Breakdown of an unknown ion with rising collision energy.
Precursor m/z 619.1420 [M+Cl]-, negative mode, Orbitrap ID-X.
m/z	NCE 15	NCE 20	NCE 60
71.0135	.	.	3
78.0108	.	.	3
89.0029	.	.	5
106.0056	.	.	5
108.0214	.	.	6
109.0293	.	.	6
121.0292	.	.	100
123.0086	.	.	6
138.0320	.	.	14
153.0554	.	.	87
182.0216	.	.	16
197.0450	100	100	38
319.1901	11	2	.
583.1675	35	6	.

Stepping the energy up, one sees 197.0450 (C9H9O5-) lose its lead to 121.0292 (C7H5O2-).
1. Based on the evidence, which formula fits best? C26H32O15
2. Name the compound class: Tannins / Hydrolyzable tannins
3. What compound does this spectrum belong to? Seguinoside F
4. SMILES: COc1cc(C(=O)OCC2(O)COC(OC3C(Oc4ccc(O)cc4)OC(CO)C(O)C3O)C2O)cc(OC)c1O
